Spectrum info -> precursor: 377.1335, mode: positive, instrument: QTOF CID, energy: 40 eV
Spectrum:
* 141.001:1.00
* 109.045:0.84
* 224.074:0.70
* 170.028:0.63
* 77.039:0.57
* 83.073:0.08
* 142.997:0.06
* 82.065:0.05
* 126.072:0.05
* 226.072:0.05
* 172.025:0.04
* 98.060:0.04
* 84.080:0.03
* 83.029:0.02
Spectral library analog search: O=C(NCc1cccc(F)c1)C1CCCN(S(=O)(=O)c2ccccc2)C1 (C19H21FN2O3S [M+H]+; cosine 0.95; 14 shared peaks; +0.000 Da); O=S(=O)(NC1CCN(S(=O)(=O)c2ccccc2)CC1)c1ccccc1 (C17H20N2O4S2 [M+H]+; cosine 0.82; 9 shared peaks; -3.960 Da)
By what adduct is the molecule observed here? [M+H]+
Monoisotopic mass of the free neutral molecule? 376.1257
What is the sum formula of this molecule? C19H21FN2O3S
Which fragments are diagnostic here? 109.045 = fluorobenzyl; 84.080 = tetrahydropyridinium (piperidine type); 77.039 = phenyl
Can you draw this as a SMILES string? O=C(NCc1ccccc1F)C1CCCN(S(=O)(=O)c2ccccc2)C1
Name: 1-(benzenesulfonyl)-N-[(2-fluorophenyl)methyl]piperidine-3-carboxamide
